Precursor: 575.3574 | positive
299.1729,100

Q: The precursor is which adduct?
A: [2M+Na]+
Q: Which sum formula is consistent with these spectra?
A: C16H24N2O2
Q: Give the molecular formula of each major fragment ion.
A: 299.1729 C16H24N2NaO2+
Q: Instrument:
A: Bruker timsTOF Pro 2
Q: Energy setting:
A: 40 eV
Q: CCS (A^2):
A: 245.9
